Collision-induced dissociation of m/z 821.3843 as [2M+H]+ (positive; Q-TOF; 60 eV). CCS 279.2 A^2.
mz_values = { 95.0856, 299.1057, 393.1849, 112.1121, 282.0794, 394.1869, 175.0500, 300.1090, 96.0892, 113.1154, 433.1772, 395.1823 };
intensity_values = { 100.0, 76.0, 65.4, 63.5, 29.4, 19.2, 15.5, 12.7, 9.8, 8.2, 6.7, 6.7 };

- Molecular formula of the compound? C20H30N2O5S
- Ring/double-bond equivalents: 7
- Proposed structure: CC1(CO)CCCC1NC(=O)CCc1ccc(S(=O)(=O)N2CCOCC2)cc1
- Compound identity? N-[2-(hydroxymethyl)-2-methylcyclopentyl]-3-[4-(morpholine-4-sulfonyl)phenyl]propanamide
